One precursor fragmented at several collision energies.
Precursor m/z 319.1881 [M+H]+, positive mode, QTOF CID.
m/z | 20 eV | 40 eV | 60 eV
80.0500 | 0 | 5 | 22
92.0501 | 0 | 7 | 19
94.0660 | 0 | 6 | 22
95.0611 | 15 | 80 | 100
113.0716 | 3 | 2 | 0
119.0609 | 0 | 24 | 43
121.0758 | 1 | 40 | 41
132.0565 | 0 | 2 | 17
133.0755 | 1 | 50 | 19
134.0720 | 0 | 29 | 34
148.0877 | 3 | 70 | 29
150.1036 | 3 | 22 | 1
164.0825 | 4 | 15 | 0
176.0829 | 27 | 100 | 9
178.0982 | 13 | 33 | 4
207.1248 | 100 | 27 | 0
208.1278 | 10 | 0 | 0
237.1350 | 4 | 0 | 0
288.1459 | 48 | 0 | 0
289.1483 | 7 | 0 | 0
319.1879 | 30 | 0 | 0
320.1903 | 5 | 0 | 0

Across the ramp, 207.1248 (C10H15N4O+) is the base peak at the low end and 95.0611 (C5H7N2+) at the high end.
Question: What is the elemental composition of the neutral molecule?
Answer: C15H22N6O2
Question: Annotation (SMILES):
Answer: CCCc1noc(CNC2CC(=O)N(C)C2c2ccnn2C)n1
